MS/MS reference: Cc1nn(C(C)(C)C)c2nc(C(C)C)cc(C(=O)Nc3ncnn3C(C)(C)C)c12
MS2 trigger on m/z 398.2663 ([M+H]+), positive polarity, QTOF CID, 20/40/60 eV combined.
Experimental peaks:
strong (>30%): 286.1422 342.2045 398.2675
medium (5-30%): 132.0561 161.0953 174.1032 176.1186 202.0979 230.1388 244.1182 258.1496 268.1309
